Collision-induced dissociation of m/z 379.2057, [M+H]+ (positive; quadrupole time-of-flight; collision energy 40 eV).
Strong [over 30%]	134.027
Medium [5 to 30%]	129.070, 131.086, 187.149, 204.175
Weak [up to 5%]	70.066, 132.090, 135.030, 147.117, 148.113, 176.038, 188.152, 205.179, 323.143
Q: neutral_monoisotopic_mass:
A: 378.1977
Q: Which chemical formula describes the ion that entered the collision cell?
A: C20H31N2O3S+
Q: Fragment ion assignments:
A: 204.175 C14H22N+; 187.149 C14H19+; 134.027 C4H8NO2S+; 131.086 C10H11+; 129.070 C10H9+
Q: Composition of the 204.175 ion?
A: C14H22N+
Q: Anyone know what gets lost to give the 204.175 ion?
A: C6H9NO3S
Q: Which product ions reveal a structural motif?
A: 70.066 = pyrrolinium (proline/pyrrolidine immonium)
Q: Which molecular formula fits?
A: C20H30N2O3S
Q: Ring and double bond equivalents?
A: 7
Q: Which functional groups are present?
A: amide, sulfonamide, benzene ring, pyrrolidine
Q: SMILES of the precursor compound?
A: CC(C)(C)c1ccc(C2CCCN2C(=O)CCN2CCCS2(=O)=O)cc1
